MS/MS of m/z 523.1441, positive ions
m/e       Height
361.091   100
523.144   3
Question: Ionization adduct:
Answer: [M+H]+
Question: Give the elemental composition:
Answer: C24H26O13
Question: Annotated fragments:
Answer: 361.091 C18H17O8+
Question: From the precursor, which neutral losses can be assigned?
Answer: C6H10O5 (an anhydrohexose) to 361.091
Question: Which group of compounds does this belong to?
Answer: Phenylpropanoids and polyketides > Isoflavonoids
Question: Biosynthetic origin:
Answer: Shikimates and Phenylpropanoids; Isoflavonoids
Question: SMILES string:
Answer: COc1cc(-c2coc3cc(OC4OC(CO)C(O)C(O)C4O)c(OC)c(O)c3c2=O)cc(O)c1OC
Question: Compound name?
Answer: Iridin
Question: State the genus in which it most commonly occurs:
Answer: Iris
Question: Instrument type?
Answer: Orbitrap ID-X
Question: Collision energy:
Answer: NCE 15%
